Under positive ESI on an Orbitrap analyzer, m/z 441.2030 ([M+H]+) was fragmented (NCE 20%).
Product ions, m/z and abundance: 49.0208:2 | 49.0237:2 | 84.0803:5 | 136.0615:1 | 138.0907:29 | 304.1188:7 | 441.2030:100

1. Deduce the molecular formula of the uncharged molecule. C25H24N6O2
2. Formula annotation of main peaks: 304.1188 C17H14N5O+, 138.0907 C8H12NO+, 84.0803 C5H10N+
3. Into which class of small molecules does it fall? Benzenoids > Benzene and substituted derivatives > Diphenylethers
4. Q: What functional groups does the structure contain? amide, benzene ring, piperidine, pyrazole, pyrimidine
5. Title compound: Ibrutinib
6. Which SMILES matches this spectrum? C=CC(=O)N1CCCC(n2nc(-c3ccc(Oc4ccccc4)cc3)c3c(N)ncnc32)C1
